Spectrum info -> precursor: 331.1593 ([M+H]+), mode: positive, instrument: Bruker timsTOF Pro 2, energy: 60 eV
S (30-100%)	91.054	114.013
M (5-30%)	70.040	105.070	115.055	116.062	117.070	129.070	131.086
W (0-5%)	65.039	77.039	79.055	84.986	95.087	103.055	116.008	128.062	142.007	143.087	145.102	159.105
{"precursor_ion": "C17H23N4OS+", "diagnostic_ions": "91.054 = benzyl/tropylium", "formula": "C17H22N4OS", "rdbe": "9", "smiles": "CCC(c1ccccc1)C1CCCN1C(=O)CSc1nnc[nH]1"}
